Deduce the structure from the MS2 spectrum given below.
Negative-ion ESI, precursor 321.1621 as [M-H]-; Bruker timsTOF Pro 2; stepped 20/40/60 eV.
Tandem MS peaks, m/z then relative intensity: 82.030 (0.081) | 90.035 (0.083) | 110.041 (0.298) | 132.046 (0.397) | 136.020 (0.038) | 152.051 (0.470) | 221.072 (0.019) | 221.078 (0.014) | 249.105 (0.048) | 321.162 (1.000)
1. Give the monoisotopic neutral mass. 322.1693
2. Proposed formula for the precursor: C17H22FN2O3-
3. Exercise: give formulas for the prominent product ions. 249.105 C13H14FN2O2-, 152.051 C8H7FNO-, 132.046 C8H6NO-, 110.041 C6H5FN-, 90.035 C6H4N-
4. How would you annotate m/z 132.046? C8H6NO-
5. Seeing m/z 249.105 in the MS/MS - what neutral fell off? C4H8O
6. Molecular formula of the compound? C17H23FN2O3
7. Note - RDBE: 7
8. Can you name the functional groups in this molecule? amide, methoxy, benzene ring, aryl fluoride
9. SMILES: COC1(C)CC(NC(=O)c2cc(NC(C)=O)ccc2F)C1(C)C
